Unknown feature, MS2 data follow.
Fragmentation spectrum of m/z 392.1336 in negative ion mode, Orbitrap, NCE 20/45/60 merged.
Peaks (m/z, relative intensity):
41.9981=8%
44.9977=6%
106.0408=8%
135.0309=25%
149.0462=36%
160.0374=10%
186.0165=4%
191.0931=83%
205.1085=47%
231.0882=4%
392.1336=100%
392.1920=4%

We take [M-H]-, so the intact neutral weighs 392.1336 + 1.0073 = 393.1409 Da.
Mass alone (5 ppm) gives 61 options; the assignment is C18H18F3N5O2, error -1.0 ppm, RDBE 11.
Key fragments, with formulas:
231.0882 C11H11N4O2-, loss of C7H6F3N
205.1085 C10H13N4O-, loss of C8H4F3NO
191.0931 C9H11N4O-, loss of C9H6F3NO
160.0374 C7H5F3N-, loss of C11H12N4O2
149.0462 C6H5N4O-, loss of C12H12F3NO
135.0309 C5H3N4O-, loss of C13H14F3NO
41.9981 CNO-, loss of C17H17F3N4O; cyanate
So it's CC(C)(C)n1ncc2c(=O)n(CC(=O)Nc3ccccc3C(F)(F)F)cnc21, which fits C18H18F3N5O2.
